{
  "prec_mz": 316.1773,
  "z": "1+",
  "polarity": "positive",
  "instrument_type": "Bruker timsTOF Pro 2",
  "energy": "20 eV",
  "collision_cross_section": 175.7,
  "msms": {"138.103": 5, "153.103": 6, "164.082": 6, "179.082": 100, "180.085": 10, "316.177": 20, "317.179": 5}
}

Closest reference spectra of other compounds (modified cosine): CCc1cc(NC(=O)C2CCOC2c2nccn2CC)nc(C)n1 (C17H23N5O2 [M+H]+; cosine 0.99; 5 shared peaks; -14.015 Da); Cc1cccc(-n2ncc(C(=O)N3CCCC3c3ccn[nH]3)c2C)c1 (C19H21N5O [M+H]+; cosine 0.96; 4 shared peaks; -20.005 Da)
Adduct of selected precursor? [M+H]+
Which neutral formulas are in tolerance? C16H21N5O2 (+1.6 ppm), C13H22FN5O3 (-2.0 ppm), C11H21F4N5O (+5.7 ppm); 24 CHNOPSFCl formulas within 10 ppm
Give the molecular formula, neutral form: C16H21N5O2
What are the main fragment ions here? 179.082 C9H11N2O2+; 164.082 C8H10N3O+; 153.103 C8H13N2O+
Lost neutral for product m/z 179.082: C7H11N3
Ring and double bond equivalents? 9
Record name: (2R,3R)-N-(6-ethyl-2-methylpyrimidin-4-yl)-2-(1-methyl-1H-imidazol-2-yl)oxolane-3-carboxamide
Annotated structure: CCc1cc(NC(=O)C2CCOC2c2nccn2C)nc(C)n1
